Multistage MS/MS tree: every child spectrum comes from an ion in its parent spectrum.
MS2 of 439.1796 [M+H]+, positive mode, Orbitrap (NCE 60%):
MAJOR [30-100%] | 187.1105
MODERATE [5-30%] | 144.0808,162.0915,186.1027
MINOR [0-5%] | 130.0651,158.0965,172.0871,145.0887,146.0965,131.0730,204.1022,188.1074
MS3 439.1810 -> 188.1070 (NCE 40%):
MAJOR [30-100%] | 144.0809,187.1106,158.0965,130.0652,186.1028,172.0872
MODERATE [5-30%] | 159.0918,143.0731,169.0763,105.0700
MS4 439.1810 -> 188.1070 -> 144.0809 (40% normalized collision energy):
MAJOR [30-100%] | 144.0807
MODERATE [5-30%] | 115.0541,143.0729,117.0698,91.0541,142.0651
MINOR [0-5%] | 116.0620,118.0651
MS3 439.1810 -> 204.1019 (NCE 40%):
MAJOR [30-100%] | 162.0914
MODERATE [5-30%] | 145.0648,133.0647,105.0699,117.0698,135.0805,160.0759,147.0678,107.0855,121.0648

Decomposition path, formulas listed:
C23H27N4O3S+ -(C11H13N3O2S)-> C12H14NO+ -(C2H4O)-> C10H10N+
FORMULA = C23H26N4O3S
SMILES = CC(=O)N1CCc2ccc(S(=O)(=O)Nc3cc(-c4cc(C)cc(C)c4)[nH]n3)cc2CC1
